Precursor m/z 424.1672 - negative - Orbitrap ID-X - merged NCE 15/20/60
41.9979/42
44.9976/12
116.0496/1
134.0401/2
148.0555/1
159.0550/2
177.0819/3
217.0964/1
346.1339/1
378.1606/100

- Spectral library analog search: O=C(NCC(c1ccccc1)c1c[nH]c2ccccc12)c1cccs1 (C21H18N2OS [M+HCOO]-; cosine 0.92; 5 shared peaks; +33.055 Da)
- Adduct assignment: [M+HCOO]-
- Formula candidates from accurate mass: C14H26FN5O4S (+0.1 ppm), C22H22FN3O2 (-1.6 ppm), C18H31Cl2NO3 (+2.4 ppm), C9H27ClFN9O2S (+2.4 ppm), C23H26NO2P (-3.0 ppm); 38 CHNOPSFCl formulas within 5 ppm
- Formula: C22H22FN3O2
- Assign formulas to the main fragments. 378.1606 C22H21FN3O2-, 41.9979 CNO-
- Which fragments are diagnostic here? 41.9979 = cyanate
- In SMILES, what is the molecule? COCCn1cc(C(=O)NCCc2c[nH]c3ccc(F)cc23)c2ccccc21
